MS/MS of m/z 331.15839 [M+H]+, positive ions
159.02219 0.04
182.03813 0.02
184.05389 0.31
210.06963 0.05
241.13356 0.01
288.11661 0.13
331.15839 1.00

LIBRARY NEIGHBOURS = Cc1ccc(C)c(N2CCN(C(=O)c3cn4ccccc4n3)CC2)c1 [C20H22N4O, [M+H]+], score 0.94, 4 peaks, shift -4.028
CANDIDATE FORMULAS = C16H24ClFN2O2 (+0.2 ppm), C17H22N4OS (-1.0 ppm), C18H28Cl2O (-1.8 ppm), C12H22F4N4S (+3.0 ppm), C16H26O5S (+3.1 ppm); 23 CHNOPSFCl formulas within 5 ppm
FORMULA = C17H22N4OS
FRAGMENTS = 288.11661 C15H18N3OS+, 210.06963 C9H12N3OS+, 184.05389 C7H10N3OS+
SMILES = CNc1nc(C(=O)N2CCN(c3cccc(C)c3C)CC2)cs1
INSTRUMENT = Orbitrap ID-X
COLLISION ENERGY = NCE 15
